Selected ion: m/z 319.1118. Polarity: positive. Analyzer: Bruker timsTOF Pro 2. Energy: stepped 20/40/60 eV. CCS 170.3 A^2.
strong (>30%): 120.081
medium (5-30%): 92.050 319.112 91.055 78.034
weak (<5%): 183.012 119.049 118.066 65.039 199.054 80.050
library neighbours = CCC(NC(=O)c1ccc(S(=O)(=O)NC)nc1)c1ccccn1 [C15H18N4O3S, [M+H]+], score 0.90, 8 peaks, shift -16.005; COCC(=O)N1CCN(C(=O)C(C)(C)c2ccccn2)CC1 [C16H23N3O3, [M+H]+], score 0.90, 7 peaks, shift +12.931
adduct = [M+H]+
formula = C16H18N2O3S
fragments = 120.081 C8H10N+; 92.050 C6H6N+; 91.055 C7H7+
diagnostic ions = 91.055 = benzyl/tropylium
smiles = CCC(NS(=O)(=O)c1cccc2c1OCC2)c1ccccn1
name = N-[(1R)-1-(pyridin-2-yl)propyl]-2,3-dihydro-1-benzofuran-7-sulfonamide
